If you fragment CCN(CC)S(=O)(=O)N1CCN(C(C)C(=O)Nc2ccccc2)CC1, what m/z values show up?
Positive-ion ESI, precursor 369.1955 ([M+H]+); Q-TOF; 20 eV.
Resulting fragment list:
m/z,RA
127.087,0.02
232.145,0.12
248.144,1.00
268.112,0.12
296.107,0.45
369.196,0.56
Collision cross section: 191.8
